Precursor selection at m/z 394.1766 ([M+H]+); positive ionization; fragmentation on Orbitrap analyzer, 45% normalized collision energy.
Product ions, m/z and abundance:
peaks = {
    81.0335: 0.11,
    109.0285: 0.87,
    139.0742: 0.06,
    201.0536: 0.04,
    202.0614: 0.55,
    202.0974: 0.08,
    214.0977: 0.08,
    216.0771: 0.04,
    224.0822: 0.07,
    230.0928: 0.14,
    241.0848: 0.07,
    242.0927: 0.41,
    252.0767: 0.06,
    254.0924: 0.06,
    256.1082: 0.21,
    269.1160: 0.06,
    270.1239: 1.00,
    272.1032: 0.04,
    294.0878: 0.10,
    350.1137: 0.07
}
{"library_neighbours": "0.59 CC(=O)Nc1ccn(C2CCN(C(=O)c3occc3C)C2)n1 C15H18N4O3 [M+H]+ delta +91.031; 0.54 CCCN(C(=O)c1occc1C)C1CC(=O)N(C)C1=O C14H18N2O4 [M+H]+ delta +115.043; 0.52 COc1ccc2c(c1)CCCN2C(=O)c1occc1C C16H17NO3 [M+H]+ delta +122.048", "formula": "C22H23N3O4", "fragments": "242.0927 C13H12N3O2+; 202.0614 C10H8N3O2+; 109.0285 C6H5O2+", "class": "Organoheterocyclic compounds > Diazines > Pyrimidines and pyrimidine derivatives", "smiles": "C=C(C)COc1ccc(-c2nc(N)ncc2Oc2ccccc2OCC)c(O)c1"}
